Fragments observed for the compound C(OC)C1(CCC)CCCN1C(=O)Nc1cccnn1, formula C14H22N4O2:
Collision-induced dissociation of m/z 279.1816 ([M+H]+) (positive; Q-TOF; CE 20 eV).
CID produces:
m/z|Relative intensity
184.134|100
158.155|45
279.183|21
126.128|18
128.071|12
122.036|10
124.113|10
152.108|8
102.056|3
247.156|3
109.102|3
